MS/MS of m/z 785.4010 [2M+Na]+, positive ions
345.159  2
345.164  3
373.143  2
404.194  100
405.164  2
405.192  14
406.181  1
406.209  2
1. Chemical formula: C22H27N3O3
2. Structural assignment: N(C)C(=O)C(NC(=O)CNC(=O)c1ccc(C(C)(C)C)cc1)c1ccccc1
3. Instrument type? Bruker timsTOF Pro 2
4. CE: 60 eV
5. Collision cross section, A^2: 290.1
